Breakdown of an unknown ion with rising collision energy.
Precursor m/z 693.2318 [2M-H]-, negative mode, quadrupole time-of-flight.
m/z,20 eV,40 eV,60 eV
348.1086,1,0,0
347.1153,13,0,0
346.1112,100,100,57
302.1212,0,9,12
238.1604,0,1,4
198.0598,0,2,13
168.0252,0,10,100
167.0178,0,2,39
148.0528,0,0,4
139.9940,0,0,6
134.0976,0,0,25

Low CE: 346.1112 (C18H20NO4S-) most intense. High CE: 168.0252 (C8H8O2S-) most intense.
Question: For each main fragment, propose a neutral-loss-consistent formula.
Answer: 346.1112 C18H20NO4S-; 302.1212 C17H20NO2S-; 198.0598 C9H12NO2S-; 168.0252 C8H8O2S-; 167.0178 C8H7O2S-; 134.0976 C9H12N-
Question: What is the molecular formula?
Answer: C18H21NO4S
Question: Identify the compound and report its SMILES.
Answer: Cc1cc(C)cc(N(C)S(=O)(=O)c2ccc(CCC(=O)O)cc2)c1
